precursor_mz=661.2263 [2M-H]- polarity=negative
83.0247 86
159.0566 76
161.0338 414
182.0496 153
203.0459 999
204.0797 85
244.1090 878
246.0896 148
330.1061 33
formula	C16H17N3O5
groups	carboxylic acid, amide, benzene ring, morpholine
smiles	Cc1nc(-c2cccc(C(=O)N3CCOC(CC(=O)O)C3)c2)no1
instrument	Bruker timsTOF Pro 2
collision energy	60 eV
ccs	251.6
